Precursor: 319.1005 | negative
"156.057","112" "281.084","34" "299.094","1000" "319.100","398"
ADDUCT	[M-H]-
CANDIDATE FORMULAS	C12H21ClN4O2S (+1.3 ppm), C18H13FN4O (+1.4 ppm), C12H20F4O3S (+2.6 ppm); 31 CHNOPSFCl formulas within 5 ppm
FORMULA	C18H13FN4O
RDBE	14
NAME	3-cyano-N-[3-(2-fluorophenyl)-1H-pyrazol-4-yl]-2-methylbenzamide
SMILES	Cc1c(C#N)cccc1C(=O)Nc1cn[nH]c1-c1ccccc1F
INSTRUMENT	Orbitrap ID-X
COLLISION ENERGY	NCE 20
